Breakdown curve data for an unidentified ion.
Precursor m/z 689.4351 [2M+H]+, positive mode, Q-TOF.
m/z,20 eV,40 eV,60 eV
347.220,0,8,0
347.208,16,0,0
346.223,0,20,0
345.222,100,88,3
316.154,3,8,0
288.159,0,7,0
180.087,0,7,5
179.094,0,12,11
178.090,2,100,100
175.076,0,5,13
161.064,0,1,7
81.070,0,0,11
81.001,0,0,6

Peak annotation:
178.090 C7H16NO2S+, 81.070 C6H9+
Neutral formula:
C17H32N2O3S
Inferred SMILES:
CCC1CCCCC1CNC(=O)NC1CCC(S(C)(=O)=O)CC1
